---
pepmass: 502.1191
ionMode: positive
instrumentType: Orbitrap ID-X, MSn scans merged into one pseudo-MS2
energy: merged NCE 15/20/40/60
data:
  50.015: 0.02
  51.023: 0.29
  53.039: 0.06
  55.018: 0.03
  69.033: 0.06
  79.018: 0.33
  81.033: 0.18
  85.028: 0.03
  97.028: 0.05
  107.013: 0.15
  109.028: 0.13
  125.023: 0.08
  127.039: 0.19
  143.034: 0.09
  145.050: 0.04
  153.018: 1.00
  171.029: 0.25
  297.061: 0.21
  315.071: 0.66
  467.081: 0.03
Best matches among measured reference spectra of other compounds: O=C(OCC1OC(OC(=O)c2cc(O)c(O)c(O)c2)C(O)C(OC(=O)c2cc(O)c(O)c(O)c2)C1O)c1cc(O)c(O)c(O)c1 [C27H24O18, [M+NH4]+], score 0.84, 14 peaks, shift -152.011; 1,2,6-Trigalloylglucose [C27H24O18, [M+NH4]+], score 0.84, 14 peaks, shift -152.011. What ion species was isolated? [M+NH4]+. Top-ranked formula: C20H20O14. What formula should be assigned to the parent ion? C20H24NO14+. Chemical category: Phenylpropanoids and polyketides > Tannins. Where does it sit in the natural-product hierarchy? Shikimates and Phenylpropanoids / Phenolic acids (C6-C1). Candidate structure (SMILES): O=C(OCC1OC(OC(=O)c2cc(O)c(O)c(O)c2)C(O)C(O)C1O)c1cc(O)c(O)c(O)c1. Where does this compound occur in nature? Phyllanthus emblica, Terminalia chebula, Vachellia tortilis, among others.
